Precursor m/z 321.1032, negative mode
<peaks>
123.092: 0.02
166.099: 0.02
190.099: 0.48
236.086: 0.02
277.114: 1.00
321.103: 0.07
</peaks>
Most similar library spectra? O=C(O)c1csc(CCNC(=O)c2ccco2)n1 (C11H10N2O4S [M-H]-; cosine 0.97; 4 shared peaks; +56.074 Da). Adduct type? [M-H]-. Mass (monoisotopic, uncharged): 322.1100. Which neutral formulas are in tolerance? C14H15F5N2O (+0.1 ppm), C14H18N4O3S (+1.6 ppm), C7H21ClFN6O3P (+6.0 ppm), C12H15FN8S (-6.1 ppm), C10H18N4O8 (-6.2 ppm); 62 CHNOPSFCl formulas within 10 ppm. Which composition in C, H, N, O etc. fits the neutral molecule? C14H18N4O3S. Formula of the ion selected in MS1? C14H17N4O3S-. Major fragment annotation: 277.114 C13H17N4OS-. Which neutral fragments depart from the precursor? CO2 (carbon dioxide) to 277.114. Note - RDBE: 8. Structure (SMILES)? CC(C)c1cc(C(=O)NCCc2nc(C(=O)O)cs2)nn1C. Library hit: 2-(2-{[1-methyl-5-(propan-2-yl)-1H-pyrazol-3-yl]formamido}ethyl)-1,3-thiazole-4-carboxylic acid. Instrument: Bruker timsTOF Pro 2. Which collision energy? 20/40/60 eV combined. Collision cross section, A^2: 179.9.
